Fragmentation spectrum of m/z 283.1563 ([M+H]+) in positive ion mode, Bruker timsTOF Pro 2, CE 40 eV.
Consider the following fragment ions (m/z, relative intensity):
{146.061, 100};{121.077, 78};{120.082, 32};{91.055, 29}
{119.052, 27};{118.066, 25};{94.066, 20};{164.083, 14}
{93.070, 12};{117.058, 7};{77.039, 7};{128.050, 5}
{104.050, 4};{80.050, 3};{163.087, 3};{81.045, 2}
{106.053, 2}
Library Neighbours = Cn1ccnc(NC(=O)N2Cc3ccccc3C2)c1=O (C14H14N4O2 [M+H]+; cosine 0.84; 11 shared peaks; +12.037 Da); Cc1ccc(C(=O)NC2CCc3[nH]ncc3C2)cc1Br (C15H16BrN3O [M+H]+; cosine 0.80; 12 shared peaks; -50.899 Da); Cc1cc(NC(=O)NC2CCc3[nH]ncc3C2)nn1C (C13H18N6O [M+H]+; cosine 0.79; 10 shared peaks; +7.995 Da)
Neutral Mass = 282.1481
Formula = C16H18N4O
Fragments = 146.061 C9H8NO+; 121.077 C7H9N2+; 120.082 C8H10N+
Diagnostic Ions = 91.055 = benzyl/tropylium, 77.039 = phenyl
Groups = urea, benzene ring, pyrazole
Smiles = O=C(NC1CCc2[nH]ncc2C1)N1Cc2ccccc2C1
